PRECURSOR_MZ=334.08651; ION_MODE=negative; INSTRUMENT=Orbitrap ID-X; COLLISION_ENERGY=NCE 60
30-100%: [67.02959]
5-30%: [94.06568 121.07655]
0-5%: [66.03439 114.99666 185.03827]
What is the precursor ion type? [M-H]-. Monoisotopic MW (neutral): 335.0940. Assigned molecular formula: C15H17N3O4S. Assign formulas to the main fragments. 185.03827 C7H9N2O2S-; 121.07655 C7H9N2-; 114.99666 C3H3N2OS-; 94.06568 C6H8N-; 67.02959 C3H3N2-. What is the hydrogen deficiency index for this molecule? 9. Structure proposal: CN(c1ccc(C(=O)O)cc1)S(=O)(=O)c1ccnn1C1CCC1.
